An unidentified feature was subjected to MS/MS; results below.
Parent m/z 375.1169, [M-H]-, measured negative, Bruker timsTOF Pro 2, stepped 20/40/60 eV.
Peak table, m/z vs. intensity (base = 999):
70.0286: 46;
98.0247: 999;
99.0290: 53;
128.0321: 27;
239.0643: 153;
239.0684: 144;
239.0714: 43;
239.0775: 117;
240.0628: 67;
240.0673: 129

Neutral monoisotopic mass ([M-H]-): 375.1169 + 1.0073 = 376.1242 Da
Formula: C19H18F2N2O4, +1.9 ppm, RDBE 11 (one of 131 candidates at 10 ppm).
MS2 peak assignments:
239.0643 C11H9F2N2O2-, loss of C8H8O2
98.0247 C4H4NO2-, loss of C15H13F2NO2
70.0286 C3H4NO-, loss of C16H13F2NO3
Our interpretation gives 1-(3,5-difluorophenyl)-N-[(4-hydroxy-3-methoxyphenyl)methyl]-5-oxopyrrolidine-3-carboxamide (C19H18F2N2O4): COc1cc(CNC(=O)C2CC(=O)N(c3cc(F)cc(F)c3)C2)ccc1O
